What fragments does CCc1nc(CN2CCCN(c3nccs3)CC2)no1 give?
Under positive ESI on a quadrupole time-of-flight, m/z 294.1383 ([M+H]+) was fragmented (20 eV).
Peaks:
strong (>30%): 196.0909 294.1389
medium (5-30%): 127.0327 141.0484 151.0326 153.0488 198.0871
weak (<5%): 96.0811 111.0928 168.1138
Ion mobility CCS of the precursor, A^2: 162.9
